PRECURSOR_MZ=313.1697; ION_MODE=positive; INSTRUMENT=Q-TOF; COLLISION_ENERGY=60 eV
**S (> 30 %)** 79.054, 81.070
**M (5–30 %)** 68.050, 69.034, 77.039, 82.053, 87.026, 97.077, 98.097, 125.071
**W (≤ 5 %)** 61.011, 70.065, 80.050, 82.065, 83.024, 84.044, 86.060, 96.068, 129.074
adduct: [M+H]+
formula: C14H24N4O2S
smiles: CSC1CCCCC1NC(=O)NCCCc1nc(C)no1
